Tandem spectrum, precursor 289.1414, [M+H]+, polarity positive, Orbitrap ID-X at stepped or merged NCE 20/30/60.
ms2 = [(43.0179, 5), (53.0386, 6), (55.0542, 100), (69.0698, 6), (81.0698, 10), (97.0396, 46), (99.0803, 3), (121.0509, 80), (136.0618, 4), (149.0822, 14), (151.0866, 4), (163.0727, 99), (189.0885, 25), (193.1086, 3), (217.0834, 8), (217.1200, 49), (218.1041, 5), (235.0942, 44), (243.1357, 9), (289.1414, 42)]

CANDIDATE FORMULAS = C10H17FN6O3 (-1.7 ppm), C13H16N6O2 (+2.3 ppm), C13H24N2OS2 (+3.9 ppm), C10H20ClF3N4 (+4.4 ppm); 12 CHNOPSFCl formulas within 5 ppm
FORMULA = C13H16N6O2
PRECURSOR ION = C13H17N6O2+
SMILES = CC(OCC1CC1)C(=O)Nc1ncnn1-c1ncccn1
